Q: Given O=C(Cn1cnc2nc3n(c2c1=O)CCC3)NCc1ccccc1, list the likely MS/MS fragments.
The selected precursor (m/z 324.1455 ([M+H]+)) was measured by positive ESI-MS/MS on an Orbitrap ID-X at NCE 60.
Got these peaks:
x: [69.044, 91.054, 106.065, 161.082, 175.062, 177.077, 189.077, 190.085, 217.072, 324.146]
intensity: [0.02, 0.13, 0.03, 0.10, 0.02, 1.00, 0.09, 0.05, 0.06, 0.04]
label: [null, "C7H7+", "C7H8N+", "C8H9N4+", "C8H7N4O+", "C8H9N4O+", "C9H9N4O+", "C9H10N4O+", "C10H9N4O2+", "C17H18N5O2+"]
